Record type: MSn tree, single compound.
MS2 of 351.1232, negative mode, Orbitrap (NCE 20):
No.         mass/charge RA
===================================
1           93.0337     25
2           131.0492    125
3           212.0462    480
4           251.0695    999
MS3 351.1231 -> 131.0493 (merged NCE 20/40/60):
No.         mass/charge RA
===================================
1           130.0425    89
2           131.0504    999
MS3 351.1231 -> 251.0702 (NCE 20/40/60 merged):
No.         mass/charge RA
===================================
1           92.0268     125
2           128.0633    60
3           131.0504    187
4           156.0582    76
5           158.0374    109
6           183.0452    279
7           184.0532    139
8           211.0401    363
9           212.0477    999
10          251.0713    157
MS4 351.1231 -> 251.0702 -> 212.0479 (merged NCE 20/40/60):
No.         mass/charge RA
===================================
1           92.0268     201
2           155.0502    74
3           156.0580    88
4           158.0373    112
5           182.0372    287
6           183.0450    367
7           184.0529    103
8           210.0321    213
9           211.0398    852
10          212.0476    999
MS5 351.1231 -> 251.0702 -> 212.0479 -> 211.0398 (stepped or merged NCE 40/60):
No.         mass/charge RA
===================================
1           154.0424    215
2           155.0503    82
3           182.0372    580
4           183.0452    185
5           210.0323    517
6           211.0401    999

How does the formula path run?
C21H19O5- -(C12H12O4)-> C9H7O-
C21H19O5- -(C5H8O2)-> C16H11O3- -(C3H3)-> C13H8O3- -(H)-> C13H7O3-
Adduct: [M-H]-
Formula: C21H20O5
Smiles: C#CCOc1ccc(C(=O)c2ccc(OCCCCC(=O)O)cc2)cc1
